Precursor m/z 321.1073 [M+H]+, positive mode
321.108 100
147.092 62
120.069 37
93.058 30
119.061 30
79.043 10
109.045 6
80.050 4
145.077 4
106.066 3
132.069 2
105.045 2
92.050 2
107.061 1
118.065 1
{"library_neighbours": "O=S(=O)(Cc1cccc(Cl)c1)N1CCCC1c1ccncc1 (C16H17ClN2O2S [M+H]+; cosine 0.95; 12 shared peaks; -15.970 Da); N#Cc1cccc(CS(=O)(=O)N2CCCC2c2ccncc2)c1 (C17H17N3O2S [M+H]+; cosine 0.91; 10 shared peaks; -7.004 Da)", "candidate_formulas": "C11H20F3O5P (-0.1 ppm), C16H17FN2O2S (+1.7 ppm), C19H16N2OS (+5.3 ppm), C16H14F2N2O3 (+8.7 ppm), C13H19Cl2FN4 (+9.2 ppm); 67 CHNOPSFCl formulas within 10 ppm", "formula": "C16H17FN2O2S", "diagnostic_ions": "109.045 = fluorobenzyl", "groups": "sulfonamide, benzene ring, pyridine, pyrrolidine, aryl fluoride", "smiles": "O=S(=O)(Cc1ccc(F)cc1)N1CCCC1c1ccncc1", "instrument": "Bruker timsTOF Pro 2", "collision_energy": "stepped 20/40/60 eV", "ccs": "170.2"}
